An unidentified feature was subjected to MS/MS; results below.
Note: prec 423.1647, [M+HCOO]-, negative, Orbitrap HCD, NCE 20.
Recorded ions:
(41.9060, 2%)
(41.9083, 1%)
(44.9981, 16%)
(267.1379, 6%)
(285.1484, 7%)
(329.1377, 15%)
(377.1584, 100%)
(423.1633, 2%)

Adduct [M+HCOO]- -> M = 423.1647 - 44.9982 = 378.1665 Da
Filtering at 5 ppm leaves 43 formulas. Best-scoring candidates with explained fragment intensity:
C21H27FO3S 0.0 ppm, 97%
C17H18N10O 0.0 ppm, 97%
C9H19F5N10O +0.4 ppm, 97%
C20H26O7 -3.6 ppm, 97%
Parsimony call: C20H26O7 (-3.6 ppm, RDBE 8) beats C17H18N10O, which covers the fragments equally but needs more heteroatom kinds.
MS2 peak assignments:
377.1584 C20H25O7-, loss of formic acid from the adduct (CH2O2)
329.1377 C19H21O5-, loss of C2H6O4
285.1484 C18H21O3-, loss of C3H6O6
267.1379 C18H19O2-, loss of C3H8O7
44.9981 CHO2-, loss of C20H26O7
Compound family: Lactones / Gamma butyrolactones
Answer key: challenge-201 (C20H26O7); SMILES CC1CC2OCC3(O)CCC(O)C(C14CC(c1ccoc1)OC4=O)C23CO
